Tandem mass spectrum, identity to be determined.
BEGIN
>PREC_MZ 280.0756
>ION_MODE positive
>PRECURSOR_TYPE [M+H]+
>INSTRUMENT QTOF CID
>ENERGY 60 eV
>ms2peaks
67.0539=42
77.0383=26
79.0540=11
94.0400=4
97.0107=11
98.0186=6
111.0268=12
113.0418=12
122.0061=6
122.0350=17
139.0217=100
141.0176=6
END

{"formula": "C12H13N3O3S", "smiles": "N(C(=O)c1cc(C)c(C)s1)c1ccn(CC(=O)O)n1"}
